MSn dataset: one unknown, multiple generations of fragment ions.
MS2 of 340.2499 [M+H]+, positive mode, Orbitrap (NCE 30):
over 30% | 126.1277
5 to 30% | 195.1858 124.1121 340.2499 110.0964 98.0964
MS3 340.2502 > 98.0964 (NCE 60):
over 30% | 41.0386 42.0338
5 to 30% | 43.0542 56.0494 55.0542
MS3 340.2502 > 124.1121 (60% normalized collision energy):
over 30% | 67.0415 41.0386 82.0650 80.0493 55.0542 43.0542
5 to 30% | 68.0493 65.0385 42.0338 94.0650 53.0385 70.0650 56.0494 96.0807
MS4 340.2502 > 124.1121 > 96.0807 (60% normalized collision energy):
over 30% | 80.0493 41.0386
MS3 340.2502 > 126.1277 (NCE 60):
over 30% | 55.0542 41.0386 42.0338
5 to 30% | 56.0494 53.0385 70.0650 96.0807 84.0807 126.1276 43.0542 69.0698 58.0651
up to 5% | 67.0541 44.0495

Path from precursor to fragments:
C20H30N5+ -(C14H18N4)-> C6H12N+
C20H30N5+ -(C12H16N4)-> C8H14N+ -(C2H4)-> C6H10N+
C20H30N5+ -(C12H14N4)-> C8H16N+
FORMULA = C20H29N5
NAME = 4-[2-(5-PHENYL-4H-1,2,4-TRIAZOL-3-YL)PYRROLIDIN-1-YL]-1-PROPYLPIPERIDINE
SMILES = CCCN1CCC(N2CCCC2c2nc(-c3ccccc3)n[nH]2)CC1
